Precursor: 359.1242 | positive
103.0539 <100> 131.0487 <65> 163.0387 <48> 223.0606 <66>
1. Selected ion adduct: [M+Na]+
2. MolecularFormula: C21H20O4
3. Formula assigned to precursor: C21H20NaO4+
4. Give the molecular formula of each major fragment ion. 163.0387 C9H7O3+; 131.0487 C9H7O+; 103.0539 C8H7+
5. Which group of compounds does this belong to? Phenylpropanoids and polyketides > Flavonoids > Pyranoflavonoids
6. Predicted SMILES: COc1cc2c(c3c1C(=O)CC(c1ccccc1)O3)C1C(O2)C1(C)C
7. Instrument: Orbitrap ID-X
8. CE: NCE 60%
